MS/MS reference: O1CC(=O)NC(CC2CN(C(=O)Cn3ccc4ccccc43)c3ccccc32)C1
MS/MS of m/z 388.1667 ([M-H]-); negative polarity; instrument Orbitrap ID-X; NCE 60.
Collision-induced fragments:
peakList = [
    (41.9981, 30, "CNO-"),
    (58.0293, 29, "C2H4NO-"),
    (74.0242, 63, "C2H4NO2-"),
    (112.0397, 20, "C5H6NO2-"),
    (116.0500, 48, "C8H6N-"),
    (128.0503, 25, "C9H6N-"),
    (156.0449, 100, "C10H6NO-"),
    (156.0811, 22, "C11H10N-"),
    (158.0602, 15, "C10H8NO-")
]
